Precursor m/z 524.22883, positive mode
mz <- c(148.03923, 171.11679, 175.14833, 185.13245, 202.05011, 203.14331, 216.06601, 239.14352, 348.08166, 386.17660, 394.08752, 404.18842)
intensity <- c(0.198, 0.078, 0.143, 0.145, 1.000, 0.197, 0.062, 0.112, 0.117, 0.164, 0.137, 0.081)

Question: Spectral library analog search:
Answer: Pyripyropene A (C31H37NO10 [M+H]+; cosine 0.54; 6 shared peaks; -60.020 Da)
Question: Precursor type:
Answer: [M+H-H2O]+
Question: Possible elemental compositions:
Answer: C17H38F3N7O5S2 (-1.2 ppm), C29H35NO9 (+1.7 ppm), C33H30F3N3O (-3.7 ppm); 179 CHNOPSFCl formulas within 5 ppm
Question: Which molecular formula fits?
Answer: C29H35NO9
Question: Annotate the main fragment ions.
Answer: 386.17660 C25H24NO3+; 203.14331 C14H19O+; 202.05011 C11H8NO3+
Question: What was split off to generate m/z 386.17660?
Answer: C4H10O5
Question: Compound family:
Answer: Lipids and lipid-like molecules > Steroids and steroid derivatives > Steroid lactones
Question: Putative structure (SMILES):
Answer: CC(=O)OCC1(C)C(OC(C)=O)CCC2(C)C1CC(O)C1(C)Oc3cc(-c4cccnc4)oc(=O)c3C(O)C21
Question: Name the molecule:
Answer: 7-deacetylpyripyropene A
Question: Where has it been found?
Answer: Neosartorya pseudofischeri, Aspergillus fumigatus, Aspergillus fischeri
Question: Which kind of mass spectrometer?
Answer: Orbitrap ID-X
Question: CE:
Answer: NCE 30%
